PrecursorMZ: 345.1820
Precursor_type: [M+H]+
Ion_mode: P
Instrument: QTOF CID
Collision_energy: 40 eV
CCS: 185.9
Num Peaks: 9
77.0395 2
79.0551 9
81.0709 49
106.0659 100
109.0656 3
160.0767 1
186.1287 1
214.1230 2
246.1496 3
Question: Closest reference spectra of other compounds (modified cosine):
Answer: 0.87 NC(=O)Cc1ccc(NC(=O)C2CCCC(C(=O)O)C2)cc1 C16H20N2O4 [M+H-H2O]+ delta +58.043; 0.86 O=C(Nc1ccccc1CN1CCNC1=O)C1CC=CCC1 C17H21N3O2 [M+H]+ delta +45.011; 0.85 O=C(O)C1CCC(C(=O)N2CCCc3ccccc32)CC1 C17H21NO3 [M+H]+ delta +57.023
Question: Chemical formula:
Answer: C19H24N2O4
Question: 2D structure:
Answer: COC(=O)C1CCC(Nc2ccc(CC3CC(=O)NC3=O)cc2)CC1
